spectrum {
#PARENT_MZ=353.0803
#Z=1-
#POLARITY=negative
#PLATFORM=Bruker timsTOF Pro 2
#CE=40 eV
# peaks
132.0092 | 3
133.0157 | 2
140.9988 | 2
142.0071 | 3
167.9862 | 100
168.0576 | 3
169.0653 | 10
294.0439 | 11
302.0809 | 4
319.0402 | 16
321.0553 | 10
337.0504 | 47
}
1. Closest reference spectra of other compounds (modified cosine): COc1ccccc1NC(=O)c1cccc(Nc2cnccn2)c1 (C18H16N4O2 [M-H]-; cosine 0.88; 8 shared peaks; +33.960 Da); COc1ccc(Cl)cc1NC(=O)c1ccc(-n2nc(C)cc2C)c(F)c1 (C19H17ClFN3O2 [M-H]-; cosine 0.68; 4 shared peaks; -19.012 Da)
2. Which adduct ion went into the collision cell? [M-H]-
3. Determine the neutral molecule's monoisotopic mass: 354.0884
4. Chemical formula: C18H15ClN4O2
5. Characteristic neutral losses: CH4O (methanol) to 321.0553
6. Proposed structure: COc1cc(Cl)ccc1NC(=O)c1cccc(Nc2cnccn2)c1
